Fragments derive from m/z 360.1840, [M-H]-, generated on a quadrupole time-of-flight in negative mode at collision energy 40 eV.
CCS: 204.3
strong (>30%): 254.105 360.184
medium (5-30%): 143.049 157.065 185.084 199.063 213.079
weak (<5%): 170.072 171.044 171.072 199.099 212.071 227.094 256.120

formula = C21H23N5O
smiles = Cc1ccccc1CN1CCN(C(=O)c2ccc(-c3ncn[nH]3)cc2)CC1
name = 1-[(2-methylphenyl)methyl]-4-[4-(1H-1,2,4-triazol-5-yl)benzoyl]piperazine
